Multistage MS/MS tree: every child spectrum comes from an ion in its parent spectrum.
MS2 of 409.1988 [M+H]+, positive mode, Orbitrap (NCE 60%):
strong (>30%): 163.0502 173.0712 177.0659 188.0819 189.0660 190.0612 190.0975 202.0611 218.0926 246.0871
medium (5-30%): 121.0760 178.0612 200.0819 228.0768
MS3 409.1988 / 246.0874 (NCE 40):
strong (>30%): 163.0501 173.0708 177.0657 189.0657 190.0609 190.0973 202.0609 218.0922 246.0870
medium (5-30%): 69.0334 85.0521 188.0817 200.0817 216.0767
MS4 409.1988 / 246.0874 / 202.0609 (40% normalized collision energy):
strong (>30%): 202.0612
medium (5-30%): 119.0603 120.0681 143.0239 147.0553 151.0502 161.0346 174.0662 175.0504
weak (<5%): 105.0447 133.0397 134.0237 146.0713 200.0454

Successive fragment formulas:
C21H25N6O3+, minus C9H13N3 gives C12H12N3O3+, minus C2H4O gives C10H8N3O2+
Q: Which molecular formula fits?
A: C21H24N6O3
Q: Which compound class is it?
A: Piperazines
Q: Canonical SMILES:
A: Cc1oc2ncnc(N3CCOCC3)c2c1C(=O)N1CCN(c2ccccn2)CC1
Q: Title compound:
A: 4-{6-METHYL-5-[4-(PYRIDIN-2-YL)PIPERAZINE-1-CARBONYL]FURO[2,3-D]PYRIMIDIN-4-YL}MORPHOLINE
